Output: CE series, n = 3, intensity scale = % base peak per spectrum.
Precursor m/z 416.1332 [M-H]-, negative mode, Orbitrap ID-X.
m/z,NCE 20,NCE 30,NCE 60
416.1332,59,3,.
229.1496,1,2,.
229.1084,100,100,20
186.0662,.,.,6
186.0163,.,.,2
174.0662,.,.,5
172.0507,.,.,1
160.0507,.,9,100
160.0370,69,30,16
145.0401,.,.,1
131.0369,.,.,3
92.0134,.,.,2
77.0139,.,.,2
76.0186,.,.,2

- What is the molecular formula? C20H18F3N5O2
- Report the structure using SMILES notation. O=C(Nc1ccc(C(F)(F)F)cc1)N1CCN(c2ccc(-c3ccco3)nn2)CC1
